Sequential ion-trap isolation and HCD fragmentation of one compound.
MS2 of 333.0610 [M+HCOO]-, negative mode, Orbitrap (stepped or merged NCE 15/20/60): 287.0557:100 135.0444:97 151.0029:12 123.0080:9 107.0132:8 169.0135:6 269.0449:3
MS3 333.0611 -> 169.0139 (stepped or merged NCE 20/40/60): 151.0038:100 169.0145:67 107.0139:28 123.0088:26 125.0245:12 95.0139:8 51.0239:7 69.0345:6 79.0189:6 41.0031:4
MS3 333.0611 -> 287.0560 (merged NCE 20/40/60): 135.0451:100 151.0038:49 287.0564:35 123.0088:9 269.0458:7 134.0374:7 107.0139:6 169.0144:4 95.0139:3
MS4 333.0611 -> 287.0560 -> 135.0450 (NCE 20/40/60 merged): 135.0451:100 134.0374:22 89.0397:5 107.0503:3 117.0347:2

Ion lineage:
C16H13O8- -(CH2O2)-> C15H11O6- -(C7H4O4)-> C8H7O2-
Q: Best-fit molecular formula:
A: C15H12O6
Q: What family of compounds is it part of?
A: Flavonoids
Q: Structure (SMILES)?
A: O=C1CC(c2ccc(O)c(O)c2)Oc2c1ccc(O)c2O
Q: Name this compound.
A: Isookanin
Q: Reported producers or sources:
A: Acacia papyrocarpa, Acacia melanoxylon, Acacia confusa
